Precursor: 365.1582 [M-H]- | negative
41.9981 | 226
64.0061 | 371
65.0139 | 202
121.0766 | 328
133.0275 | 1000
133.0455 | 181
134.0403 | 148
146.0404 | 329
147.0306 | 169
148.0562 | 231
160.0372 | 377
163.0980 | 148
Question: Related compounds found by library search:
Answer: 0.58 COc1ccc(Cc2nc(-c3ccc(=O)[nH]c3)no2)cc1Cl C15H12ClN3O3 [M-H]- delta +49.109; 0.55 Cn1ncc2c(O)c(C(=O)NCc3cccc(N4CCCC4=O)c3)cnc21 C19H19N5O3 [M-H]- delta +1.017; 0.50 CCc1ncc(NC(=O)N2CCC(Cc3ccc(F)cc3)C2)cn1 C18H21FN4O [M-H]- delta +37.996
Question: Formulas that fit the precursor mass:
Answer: C14H28FN4O2PS (0.0 ppm), C12H26ClF3N4O3 (+2.5 ppm), C18H21F3N4O (-3.5 ppm); 36 CHNOPSFCl formulas within 5 ppm
Question: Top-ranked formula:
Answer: C18H21F3N4O
Question: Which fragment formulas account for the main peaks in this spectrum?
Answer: 148.0562 C9H7FN-; 146.0404 C9H5FN-; 121.0766 C7H9N2-; 64.0061 C3N2-; 41.9981 CNO-
Question: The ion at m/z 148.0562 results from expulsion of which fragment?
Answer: C9H13F2N3O
Question: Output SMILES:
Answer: CC(C)Cn1ncc(NC(=O)N2CCc3cc(F)ccc3C2)c1C(F)F
Question: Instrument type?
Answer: Orbitrap ID-X
Question: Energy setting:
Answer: NCE 60
